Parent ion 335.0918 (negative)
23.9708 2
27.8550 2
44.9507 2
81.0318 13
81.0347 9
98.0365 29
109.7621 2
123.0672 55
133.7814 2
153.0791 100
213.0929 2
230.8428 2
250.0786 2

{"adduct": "[M-H]-", "candidate_formulas": "C15H17ClN4O3 (+0.5 ppm), C17H17FO6 (-5.5 ppm), C10H23ClFN2O5P (-7.8 ppm), C11H23Cl2FN2O4 (-8.4 ppm), C10H23ClF2N4S2 (-8.9 ppm); 94 CHNOPSFCl formulas within 10 ppm", "formula": "C15H17ClN4O3", "rdbe": "9", "smiles": "COc1ccc(Cl)cc1CC(=O)NC1CCOC1c1ncn[nH]1", "name": "2-(5-chloro-2-methoxyphenyl)-N-[(2R,3S)-2-(1H-1,2,4-triazol-5-yl)oxolan-3-yl]acetamide", "instrument": "Bruker timsTOF Pro 2", "collision_energy": "60 eV", "ccs": "180.3"}
